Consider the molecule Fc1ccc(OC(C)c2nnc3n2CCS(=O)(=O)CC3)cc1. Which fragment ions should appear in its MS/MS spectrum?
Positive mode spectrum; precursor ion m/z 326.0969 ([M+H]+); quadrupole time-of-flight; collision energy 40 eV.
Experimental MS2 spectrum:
mz:
150.1032,215.0730,214.0653,136.0871,122.0721,148.0874,124.0875
norm. int.:
100,11,9,8,4,3,2
ion:
-,-,-,C7H10N3+,-,C8H10N3+,-
